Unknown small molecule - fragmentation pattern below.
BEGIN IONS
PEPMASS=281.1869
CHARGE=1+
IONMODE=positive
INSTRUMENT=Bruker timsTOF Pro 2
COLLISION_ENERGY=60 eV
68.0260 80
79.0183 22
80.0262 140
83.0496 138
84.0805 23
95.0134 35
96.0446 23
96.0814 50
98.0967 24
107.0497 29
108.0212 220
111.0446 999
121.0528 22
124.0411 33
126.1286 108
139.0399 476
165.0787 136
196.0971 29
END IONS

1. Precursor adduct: [M+H]+
2. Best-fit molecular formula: C15H24N2O3
3. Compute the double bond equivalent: 5
4. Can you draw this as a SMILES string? COCc1ccc(C(=O)NC(C)CN2CCCCC2)o1
